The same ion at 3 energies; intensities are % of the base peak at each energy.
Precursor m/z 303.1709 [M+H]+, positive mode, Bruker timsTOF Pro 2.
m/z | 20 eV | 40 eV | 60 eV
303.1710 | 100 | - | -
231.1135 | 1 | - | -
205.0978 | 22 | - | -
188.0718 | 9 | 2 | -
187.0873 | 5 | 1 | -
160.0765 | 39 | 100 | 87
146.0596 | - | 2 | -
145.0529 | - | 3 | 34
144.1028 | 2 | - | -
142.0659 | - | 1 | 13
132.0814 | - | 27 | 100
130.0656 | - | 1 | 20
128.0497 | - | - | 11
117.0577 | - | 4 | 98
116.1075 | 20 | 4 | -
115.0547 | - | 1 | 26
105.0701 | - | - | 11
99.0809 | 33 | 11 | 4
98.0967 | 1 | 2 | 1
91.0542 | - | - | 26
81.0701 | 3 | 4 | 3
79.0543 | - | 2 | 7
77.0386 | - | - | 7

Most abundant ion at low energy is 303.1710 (C17H23N2O3+); at high energy it is 132.0814 (C9H10N+).
1. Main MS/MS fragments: 205.0978 C11H13N2O2+, 160.0765 C10H10NO+, 145.0529 C9H7NO+, 142.0659 C10H8N+, 132.0814 C9H10N+, 130.0656 C9H8N+, 128.0497 C9H6N+, 117.0577 C8H7N+
2. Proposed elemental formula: C17H22N2O3
3. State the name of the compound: 1-methyl-2-oxo-N-[1-(oxolan-2-yl)ethyl]-1,2,3,4-tetrahydroquinoline-4-carboxamide
4. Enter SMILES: C1CCC(C(C)NC(=O)C2CC(=O)N(C)c3ccccc32)O1
